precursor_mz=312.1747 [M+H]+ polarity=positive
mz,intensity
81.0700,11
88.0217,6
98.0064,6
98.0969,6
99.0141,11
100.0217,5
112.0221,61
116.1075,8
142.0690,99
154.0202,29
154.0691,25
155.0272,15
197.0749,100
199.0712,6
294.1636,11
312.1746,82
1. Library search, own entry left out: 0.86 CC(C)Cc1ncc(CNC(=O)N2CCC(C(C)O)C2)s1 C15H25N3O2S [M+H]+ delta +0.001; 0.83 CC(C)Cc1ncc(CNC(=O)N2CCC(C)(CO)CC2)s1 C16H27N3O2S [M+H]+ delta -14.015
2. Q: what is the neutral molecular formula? C15H25N3O2S
3. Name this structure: 1-[(3-hydroxycyclopentyl)methyl]-3-{[2-(2-methylpropyl)-1,3-thiazol-5-yl]methyl}urea
4. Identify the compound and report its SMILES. CC(C)Cc1ncc(CNC(=O)NCC2CCC(O)C2)s1
5. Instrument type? Bruker timsTOF Pro 2
6. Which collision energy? stepped 20/40/60 eV
7. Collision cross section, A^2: 180.7
